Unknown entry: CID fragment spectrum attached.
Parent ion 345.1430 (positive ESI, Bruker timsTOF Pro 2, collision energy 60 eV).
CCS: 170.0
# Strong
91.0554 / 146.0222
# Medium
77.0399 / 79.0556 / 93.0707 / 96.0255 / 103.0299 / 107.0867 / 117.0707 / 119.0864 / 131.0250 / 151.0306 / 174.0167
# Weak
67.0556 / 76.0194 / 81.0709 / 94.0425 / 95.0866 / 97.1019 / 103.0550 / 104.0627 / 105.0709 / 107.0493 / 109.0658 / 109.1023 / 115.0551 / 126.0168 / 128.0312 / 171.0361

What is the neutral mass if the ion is [M+H]+? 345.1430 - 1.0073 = 344.1357 Da.
Mass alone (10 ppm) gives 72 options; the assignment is C16H19F3N2O3, error +2.8 ppm, RDBE 7.
Working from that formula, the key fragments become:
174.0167 C7H3F3NO+, loss of C9H17NO2
151.0306 C7H4FN2O+, loss of C9H16F2O2
146.0222 C6H3F3N+, loss of C10H17NO3
109.1023 C8H13+, loss of C8H7F3N2O3
81.0709 C6H9+, loss of C10H11F3N2O3
Output: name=N-{[1-(hydroxymethyl)-6-oxabicyclo[3.2.1]octan-5-yl]methyl}-2-(trifluoromethyl)pyridine-3-carboxamide; formula=C16H19F3N2O3; smiles=O=C(NCC12CCCC(CO)(CO1)C2)c1cccnc1C(F)(F)F
